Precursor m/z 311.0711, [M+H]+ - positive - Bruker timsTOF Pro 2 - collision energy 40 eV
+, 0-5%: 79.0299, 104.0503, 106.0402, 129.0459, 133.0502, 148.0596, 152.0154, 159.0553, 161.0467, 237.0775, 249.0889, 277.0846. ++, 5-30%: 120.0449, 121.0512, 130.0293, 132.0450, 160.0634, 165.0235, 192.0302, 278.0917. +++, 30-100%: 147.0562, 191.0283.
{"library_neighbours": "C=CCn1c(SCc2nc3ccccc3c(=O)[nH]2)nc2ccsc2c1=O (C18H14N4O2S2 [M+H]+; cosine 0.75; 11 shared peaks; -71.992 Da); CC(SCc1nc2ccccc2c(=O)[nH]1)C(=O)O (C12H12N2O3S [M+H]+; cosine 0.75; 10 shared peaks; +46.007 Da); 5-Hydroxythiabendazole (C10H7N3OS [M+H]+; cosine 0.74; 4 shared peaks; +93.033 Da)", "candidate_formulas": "C14H10N6OS (+0.5 ppm), C9H13F2N4O4P (-1.4 ppm), C8H13Cl2FN8 (+4.5 ppm), C13H14N2O5S (+4.8 ppm), C16H10F4O2 (+6.9 ppm); 76 CHNOPSFCl formulas within 10 ppm", "formula": "C14H10N6OS", "fragments": "191.0283 C9H7N2OS+, 147.0562 C8H7N2O+, 121.0512 C5H5N4+", "smiles": "O=c1[nH]c(CSc2nc3ncccn3n2)nc2ccccc12", "name": "2-({[1,2,4]triazolo[1,5-a]pyrimidin-2-ylsulfanyl}methyl)-3,4-dihydroquinazolin-4-one"}
